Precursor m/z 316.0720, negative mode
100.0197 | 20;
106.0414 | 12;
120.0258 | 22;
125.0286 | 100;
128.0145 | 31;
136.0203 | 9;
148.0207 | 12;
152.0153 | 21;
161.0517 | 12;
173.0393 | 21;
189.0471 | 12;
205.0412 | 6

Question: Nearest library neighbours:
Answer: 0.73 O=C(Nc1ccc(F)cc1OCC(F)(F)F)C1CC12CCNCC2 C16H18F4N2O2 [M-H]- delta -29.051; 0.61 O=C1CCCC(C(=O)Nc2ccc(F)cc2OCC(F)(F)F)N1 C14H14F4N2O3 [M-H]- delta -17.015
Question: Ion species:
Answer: [M-H]-
Question: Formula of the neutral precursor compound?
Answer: C13H11F4N3O2
Question: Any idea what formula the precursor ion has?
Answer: C13H10F4N3O2-
Question: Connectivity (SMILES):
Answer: Cc1cc(C(=O)Nc2ccc(F)cc2OCC(F)(F)F)[nH]n1
Question: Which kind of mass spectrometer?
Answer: Bruker timsTOF Pro 2
Question: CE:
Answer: 60 eV
Question: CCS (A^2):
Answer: 163.8
